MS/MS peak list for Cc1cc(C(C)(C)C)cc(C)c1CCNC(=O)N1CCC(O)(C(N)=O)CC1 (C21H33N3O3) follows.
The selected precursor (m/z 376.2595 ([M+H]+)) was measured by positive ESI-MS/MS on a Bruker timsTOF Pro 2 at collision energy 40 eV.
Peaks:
> 82.066=5 = C5H8N+
> 98.060=37 = C5H8NO+
> 100.076=100 = C5H10NO+
> 110.060=24 = C6H8NO+
> 127.087=6 = C6H11N2O+
> 128.071=12 = C6H10NO2+
> 133.102=4 = C10H13+
> 143.081=6 = C6H11N2O2+
> 145.097=90 = C6H13N2O2+
> 153.067=3 = C7H9N2O2+
> 171.077=5 = C7H11N2O3+
> 189.164=30 = C14H21+
CCS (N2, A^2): 192.2
